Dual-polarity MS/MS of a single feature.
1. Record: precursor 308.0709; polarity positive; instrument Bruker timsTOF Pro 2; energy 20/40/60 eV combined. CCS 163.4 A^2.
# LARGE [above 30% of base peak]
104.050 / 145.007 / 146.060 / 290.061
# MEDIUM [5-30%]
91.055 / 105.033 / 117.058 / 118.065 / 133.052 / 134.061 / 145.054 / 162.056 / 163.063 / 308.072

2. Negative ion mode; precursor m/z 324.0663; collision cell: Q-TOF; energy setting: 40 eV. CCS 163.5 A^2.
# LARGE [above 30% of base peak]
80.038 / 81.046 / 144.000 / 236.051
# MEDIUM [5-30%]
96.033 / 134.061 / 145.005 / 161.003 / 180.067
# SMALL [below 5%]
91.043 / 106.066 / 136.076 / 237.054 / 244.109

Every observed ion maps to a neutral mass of 325.0742 from 308.0709 as [M+H-H2O]+, 325.0736 from 324.0663 as [M-H]-.
formula: C13H15N3O5S
fragments: from the [M-H]- precursor, 236.051 C10H10N3O2S-, 144.000 C4H4N2O2S-, 134.061 C8H8NO-, 81.046 C4H5N2-, 80.038 C4H4N2-
smiles: O=S(=O)(c1cn[nH]c1C)N(CCO)c1ccccc1C(=O)O
